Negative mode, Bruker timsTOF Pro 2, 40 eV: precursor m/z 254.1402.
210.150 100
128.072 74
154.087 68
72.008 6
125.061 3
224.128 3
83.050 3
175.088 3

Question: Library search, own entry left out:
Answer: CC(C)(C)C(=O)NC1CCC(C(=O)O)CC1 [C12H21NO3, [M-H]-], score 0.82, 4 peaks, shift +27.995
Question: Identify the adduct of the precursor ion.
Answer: [M-H]-
Question: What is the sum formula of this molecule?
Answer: C13H21NO4
Question: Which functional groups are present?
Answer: carboxylic acid, amide, pyrrolidine
Question: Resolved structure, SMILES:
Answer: CC1CCOC1C(=O)N1CC(C)C(C)(C(=O)O)C1
